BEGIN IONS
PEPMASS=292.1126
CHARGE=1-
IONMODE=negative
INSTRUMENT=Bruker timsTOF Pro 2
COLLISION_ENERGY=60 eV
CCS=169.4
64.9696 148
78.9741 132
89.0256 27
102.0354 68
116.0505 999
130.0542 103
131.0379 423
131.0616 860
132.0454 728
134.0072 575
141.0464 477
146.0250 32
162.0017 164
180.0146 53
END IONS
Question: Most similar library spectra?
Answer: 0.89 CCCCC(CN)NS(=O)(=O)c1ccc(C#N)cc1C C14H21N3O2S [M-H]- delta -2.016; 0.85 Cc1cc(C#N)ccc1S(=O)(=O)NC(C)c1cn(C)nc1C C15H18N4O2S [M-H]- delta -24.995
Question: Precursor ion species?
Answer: [M-H]-
Question: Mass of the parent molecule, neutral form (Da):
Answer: 293.1198
Question: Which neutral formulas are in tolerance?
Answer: C14H19N3O2S (+0.3 ppm), C11H17F6NO (-5.3 ppm), C6H15F4N7O2 (-8.4 ppm); 28 CHNOPSFCl formulas within 10 ppm
Question: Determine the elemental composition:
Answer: C14H19N3O2S
Question: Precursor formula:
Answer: C14H18N3O2S-
Question: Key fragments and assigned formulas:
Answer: 162.0017 C8H4NOS-, 134.0072 C7H4NS-, 116.0505 C8H6N-, 78.9741 HNO2S-, 64.9696 HO2S-
Question: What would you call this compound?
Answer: 4-cyano-2-methyl-N-[(piperidin-3-yl)methyl]benzene-1-sulfonamide
Question: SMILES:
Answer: Cc1cc(C#N)ccc1S(=O)(=O)NCC1CCCNC1
